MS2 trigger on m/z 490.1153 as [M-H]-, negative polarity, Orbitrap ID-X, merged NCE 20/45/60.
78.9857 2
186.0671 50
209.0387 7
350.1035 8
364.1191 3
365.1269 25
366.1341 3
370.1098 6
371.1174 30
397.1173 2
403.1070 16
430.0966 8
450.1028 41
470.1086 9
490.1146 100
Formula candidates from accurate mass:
C20H25ClF6NO2P (+2.1 ppm), C22H20F3N5O3S (-2.7 ppm), C19H30Cl2F3N3S2 (+3.1 ppm), C18H32Cl2NO8P (-3.4 ppm), C13H29ClF2N3O10P (-4.4 ppm); 200 CHNOPSFCl formulas within 5 ppm
Elemental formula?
C22H20F3N5O3S
What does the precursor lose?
FH (hydrogen fluoride) to 470.1086
Report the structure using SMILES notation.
CS(=O)(=O)c1cccc(CNc2nc(Nc3ccc4c(c3)CCC(=O)N4)ncc2C(F)(F)F)c1
